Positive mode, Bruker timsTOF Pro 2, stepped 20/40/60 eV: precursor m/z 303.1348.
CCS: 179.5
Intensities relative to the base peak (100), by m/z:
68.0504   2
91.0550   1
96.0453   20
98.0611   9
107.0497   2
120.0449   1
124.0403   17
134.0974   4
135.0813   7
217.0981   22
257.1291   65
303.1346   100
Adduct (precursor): [M+H]+
Assigned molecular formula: C16H18N2O4
What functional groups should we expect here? carboxylic acid, amide, benzene ring
Propose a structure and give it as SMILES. Cc1nc(C)c(C(=O)Nc2ccc(C(C)(C)C(=O)O)cc2)o1
